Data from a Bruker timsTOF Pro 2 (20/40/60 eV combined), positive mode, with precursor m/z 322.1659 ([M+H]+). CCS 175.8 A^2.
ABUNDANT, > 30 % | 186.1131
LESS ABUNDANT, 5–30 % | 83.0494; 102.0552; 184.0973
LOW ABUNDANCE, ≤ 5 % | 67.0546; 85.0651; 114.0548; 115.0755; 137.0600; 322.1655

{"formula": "C17H23NO5", "smiles": "COc1ccc2c(c1)OCCN(C(=O)COCC1CCOC1)C2"}
